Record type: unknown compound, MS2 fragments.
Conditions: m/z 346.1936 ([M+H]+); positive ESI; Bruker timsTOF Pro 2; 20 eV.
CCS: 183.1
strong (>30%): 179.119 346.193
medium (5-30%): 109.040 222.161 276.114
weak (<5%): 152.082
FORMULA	C19H24FN3O2
SMILES	CCC(CC)n1nc(C(=O)N2CCOc3ccc(F)cc3C2)cc1C
NAME	7-fluoro-4-[5-methyl-1-(pentan-3-yl)-1H-pyrazole-3-carbonyl]-2,3,4,5-tetrahydro-1,4-benzoxazepine
